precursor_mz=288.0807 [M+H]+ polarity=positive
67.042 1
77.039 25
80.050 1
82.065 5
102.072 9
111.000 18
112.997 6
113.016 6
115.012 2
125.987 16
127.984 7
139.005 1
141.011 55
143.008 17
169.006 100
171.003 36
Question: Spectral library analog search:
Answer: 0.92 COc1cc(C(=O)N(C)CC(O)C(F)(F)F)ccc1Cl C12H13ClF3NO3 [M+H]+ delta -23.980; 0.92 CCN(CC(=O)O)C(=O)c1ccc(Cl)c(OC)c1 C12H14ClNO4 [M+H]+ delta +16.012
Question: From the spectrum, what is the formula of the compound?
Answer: C13H15ClFNO3
Question: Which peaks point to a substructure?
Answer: 77.039 = phenyl
Question: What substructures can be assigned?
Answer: amide; alcohol; methoxy; benzene ring; pyrrolidine; aryl chloride
Question: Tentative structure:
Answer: COc1cc(C(=O)N2CC(F)CC2CO)ccc1Cl
Question: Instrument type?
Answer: Bruker timsTOF Pro 2
Question: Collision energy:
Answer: 40 eV
Question: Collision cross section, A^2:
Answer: 163.8
